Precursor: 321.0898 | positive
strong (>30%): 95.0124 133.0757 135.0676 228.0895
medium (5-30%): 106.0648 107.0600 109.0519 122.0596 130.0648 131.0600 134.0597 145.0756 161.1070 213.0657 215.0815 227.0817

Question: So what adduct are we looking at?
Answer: [M+H]+
Question: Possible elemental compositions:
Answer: C10H23Cl2N2O3P (+0.6 ppm), C10H17ClN6O2S (+0.9 ppm), C15H16N2O4S (-1.7 ppm), C17H17ClO4 (+3.1 ppm), C14H19F2O2PS (+4.3 ppm); 39 CHNOPSFCl formulas within 5 ppm
Question: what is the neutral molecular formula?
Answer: C15H16N2O4S
Question: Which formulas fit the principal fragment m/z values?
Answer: 228.0895 C13H12N2O2+; 133.0757 C8H9N2+; 95.0124 C5H3O2+
Question: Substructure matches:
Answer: amide, aniline nitrogen, sulfonamide, benzene ring, furan
Question: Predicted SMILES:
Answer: O=C(Nc1ccc(N2CCCCS2(=O)=O)cc1)c1ccco1
Question: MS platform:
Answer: Orbitrap ID-X
Question: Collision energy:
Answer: NCE 60
